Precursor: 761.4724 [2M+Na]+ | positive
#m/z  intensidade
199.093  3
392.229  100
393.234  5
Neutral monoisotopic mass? 369.2416. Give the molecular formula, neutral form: C22H31N3O2. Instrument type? Bruker timsTOF Pro 2. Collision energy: 60 eV. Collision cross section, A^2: 280.7.
